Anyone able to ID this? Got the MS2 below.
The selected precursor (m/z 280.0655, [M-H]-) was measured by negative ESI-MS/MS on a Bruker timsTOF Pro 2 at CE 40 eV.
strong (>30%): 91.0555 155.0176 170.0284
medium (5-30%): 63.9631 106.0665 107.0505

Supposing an [M-H]- ion, M works out to 280.0655 + 1.0073 = 281.0728 Da.
There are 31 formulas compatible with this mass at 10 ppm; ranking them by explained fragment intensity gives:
C10H16FNO5S -1.9 ppm, 100%
C13H15NO4S +2.1 ppm, 100%
C8H16ClN5O2S +5.2 ppm, 100%
C10H19NO4S2 -9.9 ppm, 100%
NOTE: C13H15NO4S and C10H19NO4S2 tie on coverage -> reporting C13H15NO4S (+2.1 ppm, RDBE 7)
Identify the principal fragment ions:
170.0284 C7H8NO2S-, loss of C6H6O2
155.0176 C7H7O2S-, loss of C6H7NO2
91.0555 C7H7-, loss of C6H7NO4S
63.9631 O2S-, loss of C13H14NO2
Hence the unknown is C#CCCC(NS(=O)(=O)c1ccc(C)cc1)C(=O)O, corresponding to C13H15NO4S.
